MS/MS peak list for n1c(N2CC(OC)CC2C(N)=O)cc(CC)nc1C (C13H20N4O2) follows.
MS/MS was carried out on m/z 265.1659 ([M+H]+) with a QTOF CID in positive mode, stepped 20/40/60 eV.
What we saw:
107.0607 147 C6H7N2+
122.0841 70 C7H10N2+
148.0872 67 C8H10N3+
150.1027 85 C8H12N3+
162.1030 411 C9H12N3+
163.1099 211
188.1183 78 C11H14N3+
265.1665 999 C13H21N4O2+
CCS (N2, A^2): 161.8
